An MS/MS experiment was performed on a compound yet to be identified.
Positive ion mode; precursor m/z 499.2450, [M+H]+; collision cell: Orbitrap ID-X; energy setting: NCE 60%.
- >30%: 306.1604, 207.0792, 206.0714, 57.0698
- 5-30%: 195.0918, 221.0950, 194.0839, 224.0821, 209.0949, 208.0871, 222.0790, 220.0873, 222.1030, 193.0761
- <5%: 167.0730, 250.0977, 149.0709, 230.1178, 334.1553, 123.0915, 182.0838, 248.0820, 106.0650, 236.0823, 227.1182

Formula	C28H30N6O3
Class	1,4-benzodiazepines
Smiles	CNc1cccc(NC(=O)NC2N=C(c3ccccn3)c3ccccc3N(CC(=O)C(C)(C)C)C2=O)c1
Name	Sograzepide
